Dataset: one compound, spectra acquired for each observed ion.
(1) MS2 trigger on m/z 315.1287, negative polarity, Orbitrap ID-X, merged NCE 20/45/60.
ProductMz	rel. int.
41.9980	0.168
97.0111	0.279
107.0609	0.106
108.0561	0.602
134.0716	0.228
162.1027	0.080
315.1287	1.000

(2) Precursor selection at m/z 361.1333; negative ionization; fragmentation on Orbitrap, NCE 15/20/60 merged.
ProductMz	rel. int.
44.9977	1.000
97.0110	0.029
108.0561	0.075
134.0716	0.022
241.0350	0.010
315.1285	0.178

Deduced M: 316.1360 from 315.1287 as [M-H]-; 316.1351 from 361.1333 as [M+HCOO]-.
Question: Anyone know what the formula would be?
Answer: C16H20N4OS
Question: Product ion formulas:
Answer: from the [M-H]- precursor, 134.0716 C7H8N3-; 108.0561 C5H6N3-; 107.0609 C6H7N2-; 97.0111 C5H5S-; 41.9980 CNO-
Question: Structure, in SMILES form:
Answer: Cc1csc(C(=O)N2CCC(Nc3cc(C)ncn3)CC2)c1
